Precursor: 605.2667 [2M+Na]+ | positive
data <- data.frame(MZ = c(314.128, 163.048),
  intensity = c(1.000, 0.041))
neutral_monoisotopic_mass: 291.1383. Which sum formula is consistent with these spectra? C15H18FN3O2. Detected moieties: lactam, urea, benzene ring, aryl fluoride. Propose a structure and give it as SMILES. CN1CCC(NC(=O)NC2CC2c2cccc(F)c2)C1=O. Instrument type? Bruker timsTOF Pro 2. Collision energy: 20/40/60 eV combined. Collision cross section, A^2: 239.3.
